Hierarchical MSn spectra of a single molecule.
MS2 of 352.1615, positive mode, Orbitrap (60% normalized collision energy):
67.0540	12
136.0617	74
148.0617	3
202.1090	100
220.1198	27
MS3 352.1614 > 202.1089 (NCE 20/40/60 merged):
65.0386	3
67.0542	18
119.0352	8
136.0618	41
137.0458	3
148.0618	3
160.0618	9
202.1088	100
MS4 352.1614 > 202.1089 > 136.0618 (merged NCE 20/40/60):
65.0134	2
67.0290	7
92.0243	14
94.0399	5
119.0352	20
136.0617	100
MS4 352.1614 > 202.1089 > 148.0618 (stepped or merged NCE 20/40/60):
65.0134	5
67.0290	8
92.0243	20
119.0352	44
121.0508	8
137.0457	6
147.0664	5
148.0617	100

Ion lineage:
C15H22N5O5+ -(C5H10O5)-> C10H12N5+ -(C5H6)-> C5H6N5+
C15H22N5O5+ -(C5H10O5)-> C10H12N5+ -(C4H6)-> C6H6N5+
1. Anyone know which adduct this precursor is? [M+H]+
2. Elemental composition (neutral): C15H21N5O5
3. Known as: N-2-Hydroxycyclopentyladenosine
4. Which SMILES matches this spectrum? OCC1OC(n2cnc3c(NC4CCCC4O)ncnc32)C(O)C1O
